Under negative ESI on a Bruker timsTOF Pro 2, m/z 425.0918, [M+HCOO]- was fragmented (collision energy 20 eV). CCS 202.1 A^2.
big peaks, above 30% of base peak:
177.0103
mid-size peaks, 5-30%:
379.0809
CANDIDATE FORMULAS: C18H20O7S (+1.6 ppm), C21H17ClN2O3 (+2.2 ppm), C9H17ClF4N8S (+3.8 ppm), C17H15F3N4OS (+4.6 ppm), C8H17Cl2F3N10 (-8.1 ppm); 166 CHNOPSFCl formulas within 10 ppm
FORMULA: C21H17ClN2O3
GROUPS: amide; benzene ring; aryl chloride
SMILES: NC(=O)C1Cc2ccccc2N1C(=O)COc1ccc(Cl)c2ccccc12
